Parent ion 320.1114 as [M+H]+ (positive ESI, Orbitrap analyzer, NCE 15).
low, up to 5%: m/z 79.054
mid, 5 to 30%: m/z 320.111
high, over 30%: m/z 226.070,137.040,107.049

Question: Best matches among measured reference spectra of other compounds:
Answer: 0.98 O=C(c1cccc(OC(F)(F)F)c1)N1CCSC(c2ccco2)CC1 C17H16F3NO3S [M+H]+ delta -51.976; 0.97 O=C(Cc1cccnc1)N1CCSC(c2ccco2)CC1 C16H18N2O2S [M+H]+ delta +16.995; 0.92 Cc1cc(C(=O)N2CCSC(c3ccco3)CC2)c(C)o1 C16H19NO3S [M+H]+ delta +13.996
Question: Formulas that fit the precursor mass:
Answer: C17H18FNO2S (-0.3 ppm), C11H24Cl2FN3S (-3.4 ppm), C14H19F2NO3S (-3.9 ppm); 26 CHNOPSFCl formulas within 5 ppm
Question: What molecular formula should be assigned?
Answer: C17H18FNO2S
Question: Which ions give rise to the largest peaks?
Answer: 226.070 C11H13FNOS+; 137.040 C8H6FO+; 107.049 C7H7O+
Question: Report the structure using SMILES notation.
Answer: Cc1ccc(C(=O)N2CCSC(c3ccco3)CC2)cc1F
